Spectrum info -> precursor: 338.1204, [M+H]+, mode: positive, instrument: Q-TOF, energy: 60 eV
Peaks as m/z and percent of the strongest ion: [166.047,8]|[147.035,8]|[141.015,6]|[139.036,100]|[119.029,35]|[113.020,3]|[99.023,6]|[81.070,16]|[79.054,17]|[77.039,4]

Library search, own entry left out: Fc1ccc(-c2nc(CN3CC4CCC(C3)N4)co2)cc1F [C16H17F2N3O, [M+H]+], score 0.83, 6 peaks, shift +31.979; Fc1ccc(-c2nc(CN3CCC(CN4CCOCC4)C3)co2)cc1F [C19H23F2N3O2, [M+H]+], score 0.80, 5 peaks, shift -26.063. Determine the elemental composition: C17H17F2NO4. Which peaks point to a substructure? 77.039 = phenyl. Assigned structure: O=C(Cc1coc(-c2ccc(F)c(F)c2)n1)OCC1CCCCO1. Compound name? (oxan-2-yl)methyl 2-[2-(3,4-difluorophenyl)-1,3-oxazol-4-yl]acetate.
